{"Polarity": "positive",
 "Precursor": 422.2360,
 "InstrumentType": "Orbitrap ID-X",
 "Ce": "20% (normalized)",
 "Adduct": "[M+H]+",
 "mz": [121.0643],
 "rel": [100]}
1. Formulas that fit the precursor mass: C23H35NO4S (+0.1 ppm), C16H35N7O2S2 (-1.5 ppm), C20H34ClF2N3O2 (-4.8 ppm); 34 CHNOPSFCl formulas within 5 ppm
2. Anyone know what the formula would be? C23H35NO4S
3. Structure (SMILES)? CCCCC1CCC(C(=O)N(Cc2ccc(OC)cc2)C2CCS(=O)(=O)C2)CC1
